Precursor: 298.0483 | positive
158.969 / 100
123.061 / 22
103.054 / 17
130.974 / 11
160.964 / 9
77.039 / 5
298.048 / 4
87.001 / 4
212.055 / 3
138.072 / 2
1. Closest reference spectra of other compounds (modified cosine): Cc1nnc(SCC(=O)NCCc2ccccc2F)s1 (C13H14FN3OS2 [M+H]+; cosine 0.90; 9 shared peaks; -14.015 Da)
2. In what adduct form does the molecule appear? [M+H]+
3. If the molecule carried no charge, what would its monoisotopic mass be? 297.0406
4. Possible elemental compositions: C14H7F4NO2 (-0.9 ppm), C6H11F4N3O4S (+1.3 ppm), C12H12FN3OS2 (+1.5 ppm), C10H16ClNO5S (-9.3 ppm); 57 CHNOPSFCl formulas within 10 ppm
5. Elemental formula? C12H12FN3OS2
6. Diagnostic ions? 77.039 = phenyl
7. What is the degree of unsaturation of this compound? 8
8. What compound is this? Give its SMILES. O=C(CSc1nncs1)NCCc1ccccc1F
9. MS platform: Bruker timsTOF Pro 2
10. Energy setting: stepped 20/40/60 eV
11. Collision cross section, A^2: 163.1
